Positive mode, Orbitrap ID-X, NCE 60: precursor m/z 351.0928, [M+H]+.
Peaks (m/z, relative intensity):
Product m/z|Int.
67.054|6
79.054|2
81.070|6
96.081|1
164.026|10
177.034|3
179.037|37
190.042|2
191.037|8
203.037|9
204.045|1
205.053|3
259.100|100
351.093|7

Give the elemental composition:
C17H19ClN2O2S
What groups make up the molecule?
sulfone; benzene ring; pyridine; piperidine; aryl chloride
Structure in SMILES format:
O=S1(=O)CCC2(CCCN(c3ccnc4cc(Cl)ccc34)C2)C1
